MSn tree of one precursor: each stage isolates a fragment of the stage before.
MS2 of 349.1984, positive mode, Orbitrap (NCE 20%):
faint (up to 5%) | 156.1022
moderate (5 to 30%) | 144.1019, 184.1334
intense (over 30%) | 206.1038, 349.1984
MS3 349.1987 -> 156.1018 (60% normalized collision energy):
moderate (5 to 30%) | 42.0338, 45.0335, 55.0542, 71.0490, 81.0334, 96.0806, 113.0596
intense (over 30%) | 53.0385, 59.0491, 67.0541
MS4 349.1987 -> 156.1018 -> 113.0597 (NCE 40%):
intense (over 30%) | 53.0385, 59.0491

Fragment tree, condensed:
C16H25N6O3+ -(C8H11N5O)-> C8H14NO2+ -(C2H5N)-> C6H9O2+
- What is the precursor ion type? [M+H]+
- Which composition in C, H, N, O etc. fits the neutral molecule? C16H24N6O3
- Proposed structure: COC(=O)C1CCN(CCCNc2nc3c(cnn3C)c(=O)[nH]2)CC1
